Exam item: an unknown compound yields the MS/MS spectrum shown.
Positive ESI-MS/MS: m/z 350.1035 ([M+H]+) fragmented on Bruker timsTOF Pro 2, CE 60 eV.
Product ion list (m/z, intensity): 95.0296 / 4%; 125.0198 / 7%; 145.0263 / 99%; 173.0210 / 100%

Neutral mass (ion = [M+H]+): 350.1035 - 1.0073 = 349.0962 Da.
formula_candidates=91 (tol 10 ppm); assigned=C15H18F3NO3S; error=+0.8 ppm; rdbe=6
How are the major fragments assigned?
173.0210 C8H4F3O+, loss of C7H15NO2S
145.0263 C7H4F3+, loss of C8H15NO3S
125.0198 C7H3F2+, loss of C8H16FNO3S
95.0296 C6H4F+, loss of C9H15F2NO3S
Explained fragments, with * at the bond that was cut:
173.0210 *C(=O)c1cc(C(F)F)ccc1F
145.0263 *c1cc(C(F)F)ccc1F
95.0296 *c1ccc(F)c(*)c1
Name: 1-[5-(difluoromethyl)-2-fluorobenzoyl]-4-(methanesulfonylmethyl)piperidine; Formula: C15H18F3NO3S; SMILES: C1CN(C(=O)c2cc(C(F)F)ccc2F)CCC1CS(C)(=O)=O
